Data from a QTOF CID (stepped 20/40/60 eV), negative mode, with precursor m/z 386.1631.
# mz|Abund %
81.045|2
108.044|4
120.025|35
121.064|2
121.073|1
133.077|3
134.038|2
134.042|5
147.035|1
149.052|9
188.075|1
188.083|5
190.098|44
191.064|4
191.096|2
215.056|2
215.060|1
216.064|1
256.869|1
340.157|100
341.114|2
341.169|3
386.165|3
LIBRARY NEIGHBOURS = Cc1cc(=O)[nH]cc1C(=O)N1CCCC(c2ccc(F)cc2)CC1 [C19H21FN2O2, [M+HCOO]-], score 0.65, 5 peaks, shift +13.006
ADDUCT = [M+HCOO]-
FORMULA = C18H20FN5O
FRAGMENTS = 340.157 C18H19FN5O-, 190.098 C10H12N3O-, 120.025 C7H3FN-
SMILES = Fc1cc(CNC2CCC(=O)N(C)C2c2ccnn2C)ccc1C#N
